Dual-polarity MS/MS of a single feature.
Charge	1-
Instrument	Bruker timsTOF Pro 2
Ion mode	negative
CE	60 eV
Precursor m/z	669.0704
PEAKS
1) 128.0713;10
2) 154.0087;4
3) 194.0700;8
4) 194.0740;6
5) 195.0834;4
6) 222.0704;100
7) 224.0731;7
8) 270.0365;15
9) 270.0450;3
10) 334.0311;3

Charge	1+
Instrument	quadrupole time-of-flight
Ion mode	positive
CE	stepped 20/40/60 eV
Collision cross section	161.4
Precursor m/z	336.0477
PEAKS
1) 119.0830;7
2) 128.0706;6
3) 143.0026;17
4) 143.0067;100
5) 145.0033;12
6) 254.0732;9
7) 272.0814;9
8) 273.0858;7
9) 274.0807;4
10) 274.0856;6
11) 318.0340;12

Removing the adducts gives 335.0388 from 669.0704 as [2M-H]-, 335.0404 from 336.0477 as [M+H]+.
1. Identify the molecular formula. C13H15ClFNO4S
2. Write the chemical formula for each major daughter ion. from the [M+H]+ precursor, 318.0340 C13H14ClFNO3S+, 143.0067 C7H5ClF+, 143.0026 C5H5NO2S+, 128.0706 C6H10NO2+
3. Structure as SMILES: O=C(O)C1CCCN(S(=O)(=O)Cc2c(F)cccc2Cl)C1
